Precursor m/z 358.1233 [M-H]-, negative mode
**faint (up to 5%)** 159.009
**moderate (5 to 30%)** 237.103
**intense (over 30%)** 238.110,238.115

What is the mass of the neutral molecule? 359.1304
Which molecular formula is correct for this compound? C18H21N3O3S
Main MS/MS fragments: 238.110 C15H14N2O-; 237.103 C15H13N2O-
From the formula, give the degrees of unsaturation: 10
Groups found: amide, primary amine, sulfonamide, benzene ring
Proposed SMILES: Cc1ccc(NC(=O)c2cccc(CN)c2)cc1S(=O)(=O)NC1CC1
MS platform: Bruker timsTOF Pro 2
CE: 40 eV
CCS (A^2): 206.0
